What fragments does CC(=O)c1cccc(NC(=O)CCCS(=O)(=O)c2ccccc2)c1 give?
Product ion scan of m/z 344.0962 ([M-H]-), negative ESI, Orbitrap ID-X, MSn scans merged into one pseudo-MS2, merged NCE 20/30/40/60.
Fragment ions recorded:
141.0011 100
63.9622 92
93.0345 19
77.0397 5
344.0952 2
